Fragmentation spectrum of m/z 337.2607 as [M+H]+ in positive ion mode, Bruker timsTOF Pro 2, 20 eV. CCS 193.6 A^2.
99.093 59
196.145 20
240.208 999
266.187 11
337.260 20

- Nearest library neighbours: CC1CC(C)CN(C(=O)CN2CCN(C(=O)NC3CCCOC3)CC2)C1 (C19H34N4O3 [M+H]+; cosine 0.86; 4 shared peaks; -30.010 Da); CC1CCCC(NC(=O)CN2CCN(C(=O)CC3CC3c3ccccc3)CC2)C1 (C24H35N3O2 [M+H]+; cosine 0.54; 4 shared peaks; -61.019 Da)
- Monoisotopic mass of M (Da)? 336.2525
- What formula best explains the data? C18H32N4O2
- Assign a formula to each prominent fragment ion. 240.208 C13H26N3O+; 99.093 C5H11N2+
- Write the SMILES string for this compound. C=CC(C)NC(=O)N1CCN(CC(=O)N2CC(C)CC(C)C2)CC1
